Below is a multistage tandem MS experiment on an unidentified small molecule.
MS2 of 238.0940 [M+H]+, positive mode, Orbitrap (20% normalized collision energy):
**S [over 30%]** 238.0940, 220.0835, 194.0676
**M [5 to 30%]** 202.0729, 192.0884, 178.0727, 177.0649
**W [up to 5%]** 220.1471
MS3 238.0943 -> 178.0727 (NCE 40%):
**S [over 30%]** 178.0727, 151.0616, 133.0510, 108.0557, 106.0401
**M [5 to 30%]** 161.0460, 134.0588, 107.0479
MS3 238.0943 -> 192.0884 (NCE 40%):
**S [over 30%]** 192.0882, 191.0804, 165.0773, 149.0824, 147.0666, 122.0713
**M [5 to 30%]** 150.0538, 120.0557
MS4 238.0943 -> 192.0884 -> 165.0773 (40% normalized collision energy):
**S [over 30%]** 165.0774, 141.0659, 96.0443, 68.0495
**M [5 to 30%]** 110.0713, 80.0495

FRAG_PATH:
C9H12N5O3+ -(C2H4O2)-> C7H8N5O+
C9H12N5O3+ -(CH2O2)-> C8H10N5O+ -(CHN)-> C7H9N4O+
1. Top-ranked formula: C9H11N5O3
2. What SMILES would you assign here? CC(O)C(O)c1cnc2[nH]c(N)nc(=O)c2n1
